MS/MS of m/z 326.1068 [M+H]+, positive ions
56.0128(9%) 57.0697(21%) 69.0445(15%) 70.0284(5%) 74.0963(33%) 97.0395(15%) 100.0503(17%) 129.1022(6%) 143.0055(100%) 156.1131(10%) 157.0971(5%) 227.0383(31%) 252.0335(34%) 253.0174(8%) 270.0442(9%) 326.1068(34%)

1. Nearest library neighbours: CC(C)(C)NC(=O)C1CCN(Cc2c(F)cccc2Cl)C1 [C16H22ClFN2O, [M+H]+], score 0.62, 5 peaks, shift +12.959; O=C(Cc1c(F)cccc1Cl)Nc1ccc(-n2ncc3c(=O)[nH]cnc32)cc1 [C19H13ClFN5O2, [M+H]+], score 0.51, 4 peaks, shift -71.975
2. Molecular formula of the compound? C15H17ClFN3O2
3. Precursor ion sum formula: C15H18ClFN3O2+
4. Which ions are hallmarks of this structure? 57.0697 = butyl cation
5. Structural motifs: amide; benzene ring; aryl fluoride; aryl chloride
6. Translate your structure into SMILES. CCCCNC(=O)Cc1noc(Cc2ccc(F)cc2Cl)n1
7. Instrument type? Orbitrap ID-X
8. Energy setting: NCE 20/30/60 merged
